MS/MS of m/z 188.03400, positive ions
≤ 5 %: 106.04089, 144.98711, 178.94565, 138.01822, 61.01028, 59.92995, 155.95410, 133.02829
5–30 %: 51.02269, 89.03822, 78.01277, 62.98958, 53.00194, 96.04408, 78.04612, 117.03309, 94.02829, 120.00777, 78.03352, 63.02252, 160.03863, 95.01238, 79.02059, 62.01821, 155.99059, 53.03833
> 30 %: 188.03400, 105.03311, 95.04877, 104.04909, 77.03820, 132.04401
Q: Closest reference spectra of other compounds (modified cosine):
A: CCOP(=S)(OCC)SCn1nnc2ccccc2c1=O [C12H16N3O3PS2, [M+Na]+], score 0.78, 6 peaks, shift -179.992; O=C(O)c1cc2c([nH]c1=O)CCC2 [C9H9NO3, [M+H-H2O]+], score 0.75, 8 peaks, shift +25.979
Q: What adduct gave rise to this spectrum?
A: [M+H-H2O]+
Q: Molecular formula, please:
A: C10H7NO4
Q: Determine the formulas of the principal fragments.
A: 132.04401 C8H6NO+; 96.04408 C5H6NO+; 51.02269 C4H3+
Q: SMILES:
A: O=C(O)c1ccc(-c2ccco2)[nH]c1=O
Q: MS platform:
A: Orbitrap ID-X
Q: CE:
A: merged NCE 20/45/60
